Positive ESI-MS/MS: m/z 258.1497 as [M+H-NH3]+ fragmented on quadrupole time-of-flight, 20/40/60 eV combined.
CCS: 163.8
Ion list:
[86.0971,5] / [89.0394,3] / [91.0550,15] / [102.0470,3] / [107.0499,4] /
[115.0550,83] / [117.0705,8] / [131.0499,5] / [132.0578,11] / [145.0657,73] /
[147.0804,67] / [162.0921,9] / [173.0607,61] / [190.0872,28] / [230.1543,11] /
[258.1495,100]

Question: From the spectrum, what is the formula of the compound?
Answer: C16H22N2O2
Question: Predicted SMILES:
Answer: c1ccc(OC)c2c1C(N)(C(=O)NC1CC(C)C1)CC2
